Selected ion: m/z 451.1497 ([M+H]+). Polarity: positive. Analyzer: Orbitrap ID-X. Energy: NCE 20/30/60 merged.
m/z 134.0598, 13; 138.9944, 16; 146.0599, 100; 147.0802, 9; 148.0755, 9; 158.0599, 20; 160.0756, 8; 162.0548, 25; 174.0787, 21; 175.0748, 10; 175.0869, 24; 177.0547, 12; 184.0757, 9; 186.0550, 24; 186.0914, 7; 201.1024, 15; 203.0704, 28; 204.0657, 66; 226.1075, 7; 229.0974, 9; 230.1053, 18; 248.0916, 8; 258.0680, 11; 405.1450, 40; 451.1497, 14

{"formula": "C24H22N2O7", "fragments": "405.1450 C23H21N2O5+; 204.0657 C11H10NO3+; 203.0704 C12H11O3+; 186.0550 C11H8NO2+; 175.0869 C10H11N2O+; 174.0787 C10H10N2O+; 158.0599 C10H8NO+; 146.0599 C9H8NO+", "rdbe": "15", "class": "Tryptamines and derivatives", "smiles": "Cc1cc(=O)oc2cc(OC(C)C(=O)NC(Cc3c[nH]c4ccc(O)cc34)C(=O)O)ccc12"}
